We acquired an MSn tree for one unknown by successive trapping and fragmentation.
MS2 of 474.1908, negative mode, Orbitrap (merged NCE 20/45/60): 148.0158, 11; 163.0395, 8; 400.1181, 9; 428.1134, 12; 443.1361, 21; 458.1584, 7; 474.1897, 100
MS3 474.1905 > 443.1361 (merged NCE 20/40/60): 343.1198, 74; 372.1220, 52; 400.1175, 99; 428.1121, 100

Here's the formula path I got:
C28H28NO6- -(C2H7)-> C26H21NO6-
1. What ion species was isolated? [M-H]-
2. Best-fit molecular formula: C28H29NO6
3. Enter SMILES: COc1cc(C=Cc2ccc(NC(=O)C=Cc3cc(OC)c(OC)c(OC)c3)cc2)cc(OC)c1
4. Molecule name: STAT3-IN-1
